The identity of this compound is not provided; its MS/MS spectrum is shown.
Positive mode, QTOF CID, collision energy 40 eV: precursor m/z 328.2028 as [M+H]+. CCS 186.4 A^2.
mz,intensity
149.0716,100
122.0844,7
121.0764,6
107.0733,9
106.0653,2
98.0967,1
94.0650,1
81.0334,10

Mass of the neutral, [M+H]+ basis: 328.2028 - 1.0073 = 327.1955 Da
Within 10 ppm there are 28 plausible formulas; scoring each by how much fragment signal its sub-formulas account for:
C16H26FN3O3 -0.9 ppm, 100%
C19H25N3O2 +2.6 ppm, 100%
C12H22FN9O +7.3 ppm, 100%
C16H29N3O2S -7.7 ppm, 100%
Parsimony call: C19H25N3O2 (+2.6 ppm, RDBE 9) beats C16H26FN3O3, which covers the fragments equally but needs more heteroatom kinds.
Major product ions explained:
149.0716 C8H9N2O+, loss of C11H17NO
122.0844 C7H10N2+, loss of C12H16NO2
121.0764 C7H9N2+, loss of C12H17NO2
107.0733 C7H9N+, loss of C12H17N2O2
81.0334 C5H5O+, loss of C14H21N3O
Possible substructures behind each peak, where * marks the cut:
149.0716 *C(=O)NCc1ccncc1C
122.0844 *NCc1ccncc1C
121.0764 *NCc1ccncc1C
107.0733 *Cc1ccncc1C
We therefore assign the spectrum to Cc1cnccc1CNC(=O)N(Cc1ccoc1)C1CCCCC1, a compound of formula C19H25N3O2.
